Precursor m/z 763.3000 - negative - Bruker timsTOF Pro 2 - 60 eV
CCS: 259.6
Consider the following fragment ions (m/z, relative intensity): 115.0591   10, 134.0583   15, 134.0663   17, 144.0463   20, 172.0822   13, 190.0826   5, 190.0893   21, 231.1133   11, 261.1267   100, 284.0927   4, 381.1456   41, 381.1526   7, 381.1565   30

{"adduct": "[2M-H]-", "formula": "C21H22N2O5", "fragments": "381.1456 C21H21N2O5-; 231.1133 C13H15N2O2-; 190.0893 C11H12NO2-; 144.0463 C9H6NO-", "groups": "amide; phenol; benzene ring; pyrrolidine", "smiles": "O=C(Nc1ccc2c(c1)OCCCO2)C1CCCN1C(=O)c1ccccc1O", "name": "N-(3,4-dihydro-2H-1,5-benzodioxepin-7-yl)-1-(2-hydroxybenzoyl)pyrrolidine-2-carboxamide"}
